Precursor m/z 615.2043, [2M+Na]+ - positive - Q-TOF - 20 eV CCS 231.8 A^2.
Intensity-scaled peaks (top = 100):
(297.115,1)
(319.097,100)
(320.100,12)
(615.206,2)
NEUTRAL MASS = 296.1073
FORMULA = C16H13FN4O
PRECURSOR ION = C32H26F2N8NaO2+
RDBE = 12
